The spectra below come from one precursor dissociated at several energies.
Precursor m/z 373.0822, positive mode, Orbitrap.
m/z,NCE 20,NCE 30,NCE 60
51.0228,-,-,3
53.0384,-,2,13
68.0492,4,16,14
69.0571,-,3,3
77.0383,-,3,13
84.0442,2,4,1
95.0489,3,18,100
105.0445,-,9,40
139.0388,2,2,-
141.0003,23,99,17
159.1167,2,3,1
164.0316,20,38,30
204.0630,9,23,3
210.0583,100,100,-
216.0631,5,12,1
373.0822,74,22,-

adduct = [M+H]+
formula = C16H15F3N2O3S
smiles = O=S(=O)(c1ccccc1)N1CCC(Oc2cc(C(F)(F)F)ccn2)C1
